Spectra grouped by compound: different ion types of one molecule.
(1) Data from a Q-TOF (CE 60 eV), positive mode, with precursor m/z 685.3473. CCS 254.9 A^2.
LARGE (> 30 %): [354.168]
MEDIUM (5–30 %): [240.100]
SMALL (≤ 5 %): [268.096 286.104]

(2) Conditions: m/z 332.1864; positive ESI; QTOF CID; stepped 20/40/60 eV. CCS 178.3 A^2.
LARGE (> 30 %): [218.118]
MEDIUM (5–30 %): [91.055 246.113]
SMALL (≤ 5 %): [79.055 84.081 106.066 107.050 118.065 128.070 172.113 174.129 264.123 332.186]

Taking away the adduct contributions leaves 331.1790 from 685.3473 as [2M+Na]+; 331.1791 from 332.1864 as [M+H]+.
Which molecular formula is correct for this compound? C19H25NO4. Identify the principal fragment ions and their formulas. from the [2M+Na]+ precursor, 354.168 C19H25NNaO4+, 268.096 C16H14NO3+, 240.100 C13H15NNaO2+. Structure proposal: O=C(O)C1CCCN(C(=O)C(OC2CCCC2)c2ccccc2)C1.
